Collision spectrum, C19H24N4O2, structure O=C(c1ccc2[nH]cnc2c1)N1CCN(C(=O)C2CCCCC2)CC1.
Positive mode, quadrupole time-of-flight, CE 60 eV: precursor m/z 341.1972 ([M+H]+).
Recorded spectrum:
**Strong [above 30% of base peak]** 117.045	145.040
**Medium [5-30%]** 83.086	90.034
**Weak [below 5%]** 231.124
